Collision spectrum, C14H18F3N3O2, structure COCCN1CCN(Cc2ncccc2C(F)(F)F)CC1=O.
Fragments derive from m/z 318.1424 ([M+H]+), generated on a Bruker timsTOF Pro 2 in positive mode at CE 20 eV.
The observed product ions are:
mz: [290.148, 318.143, 102.092, 203.079, 286.117, 126.079, 143.118, 217.095]
intensity: [100, 80, 46, 24, 12, 11, 11, 10]
